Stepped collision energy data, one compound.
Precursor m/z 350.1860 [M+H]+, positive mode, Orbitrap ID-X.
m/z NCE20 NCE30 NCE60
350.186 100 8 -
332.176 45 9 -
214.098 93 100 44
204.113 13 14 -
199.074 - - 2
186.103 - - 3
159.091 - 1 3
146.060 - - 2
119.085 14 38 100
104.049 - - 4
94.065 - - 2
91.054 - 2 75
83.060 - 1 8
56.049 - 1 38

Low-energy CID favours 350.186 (C21H24N3O2+), whereas high-energy CID favours 119.085 (C9H11+).
{"fragments": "332.176 C21H22N3O+; 214.098 C12H12N3O+; 204.113 C11H14N3O+; 119.085 C9H11+; 56.049 C3H6N+", "formula": "C21H23N3O2", "smiles": "Cc1c(NC(=O)C(C)(C)c2ccccc2)c(=O)n(-c2ccccc2)n1C"}
